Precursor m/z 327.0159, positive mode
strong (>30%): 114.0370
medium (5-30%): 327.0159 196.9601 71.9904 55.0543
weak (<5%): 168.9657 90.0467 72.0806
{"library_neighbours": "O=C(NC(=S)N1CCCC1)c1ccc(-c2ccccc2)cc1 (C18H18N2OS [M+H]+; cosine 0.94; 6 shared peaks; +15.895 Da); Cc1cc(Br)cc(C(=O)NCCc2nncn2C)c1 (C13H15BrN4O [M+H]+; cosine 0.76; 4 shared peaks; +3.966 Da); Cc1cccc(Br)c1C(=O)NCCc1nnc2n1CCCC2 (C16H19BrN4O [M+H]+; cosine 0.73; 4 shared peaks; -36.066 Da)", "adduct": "[M+H]+", "formula": "C13H15BrN2OS", "precursor_ion": "C13H16BrN2OS+", "groups": "amide, benzene ring, pyrrolidine, aryl bromide", "smiles": "Cc1ccc(C(=O)NC(=S)N2CCCC2)cc1Br", "instrument": "Orbitrap ID-X", "collision_energy": "stepped or merged NCE 20/30/60"}
